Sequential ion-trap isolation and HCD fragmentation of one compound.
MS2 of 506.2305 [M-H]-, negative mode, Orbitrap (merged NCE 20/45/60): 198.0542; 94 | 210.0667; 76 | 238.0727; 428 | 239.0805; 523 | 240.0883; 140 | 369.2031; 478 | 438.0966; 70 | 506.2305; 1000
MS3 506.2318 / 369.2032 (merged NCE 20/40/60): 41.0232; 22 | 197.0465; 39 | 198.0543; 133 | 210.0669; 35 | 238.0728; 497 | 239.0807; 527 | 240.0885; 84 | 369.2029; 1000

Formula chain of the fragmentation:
C26H29FN7O3-, minus C7H4FNO gives C19H25N6O2-
- Determine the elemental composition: C26H30FN7O3
- Candidate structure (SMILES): CCN(CCO)CCCOc1ccc2c(Nc3cc(CC(=O)Nc4cccc(F)c4)[nH]n3)ncnc2c1
- Compound: barasertib-HQPA
